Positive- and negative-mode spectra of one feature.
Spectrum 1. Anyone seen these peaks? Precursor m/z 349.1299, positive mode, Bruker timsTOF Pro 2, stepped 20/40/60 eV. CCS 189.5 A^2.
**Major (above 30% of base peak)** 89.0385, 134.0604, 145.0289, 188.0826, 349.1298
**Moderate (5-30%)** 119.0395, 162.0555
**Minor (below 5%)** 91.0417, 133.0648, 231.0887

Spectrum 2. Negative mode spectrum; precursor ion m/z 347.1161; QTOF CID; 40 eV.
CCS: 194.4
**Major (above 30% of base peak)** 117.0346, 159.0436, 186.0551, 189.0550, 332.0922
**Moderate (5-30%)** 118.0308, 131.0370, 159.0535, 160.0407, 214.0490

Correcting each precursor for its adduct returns 348.1226 from 349.1299 as [M+H]+; 348.1234 from 347.1161 as [M-H]-.
Which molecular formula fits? C19H16N4O3
Can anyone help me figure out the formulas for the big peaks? from the [M-H]- precursor, 332.0922 C18H12N4O3-; 160.0407 C9H6NO2-; 159.0436 C10H7O2-; 117.0346 C8H5O-
Propose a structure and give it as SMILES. COc1ccc(-c2nc(CNC(=O)c3cc4ccccc4o3)n[nH]2)cc1
